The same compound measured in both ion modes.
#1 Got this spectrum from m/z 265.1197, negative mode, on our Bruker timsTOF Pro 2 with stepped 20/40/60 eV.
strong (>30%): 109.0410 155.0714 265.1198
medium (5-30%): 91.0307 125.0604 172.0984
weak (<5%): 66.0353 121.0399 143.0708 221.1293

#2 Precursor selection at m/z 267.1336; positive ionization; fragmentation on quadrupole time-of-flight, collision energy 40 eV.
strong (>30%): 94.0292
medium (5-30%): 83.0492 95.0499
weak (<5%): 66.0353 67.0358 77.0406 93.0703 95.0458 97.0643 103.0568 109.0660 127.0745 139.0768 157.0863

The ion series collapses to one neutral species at 266.1270 from 265.1197 as [M-H]-, 266.1263 from 267.1336 as [M+H]+.
Elemental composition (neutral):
C13H18N2O4
Product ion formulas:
from the [M+H]+ precursor, 95.0499 C6H7O+; 94.0292 C5H4NO+; 83.0492 C5H7O+
Structure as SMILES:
O=C(NCC(C(=O)O)C1CCOCC1)c1ccc[nH]1
What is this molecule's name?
2-(oxan-4-yl)-3-[(1H-pyrrol-2-yl)formamido]propanoic acid
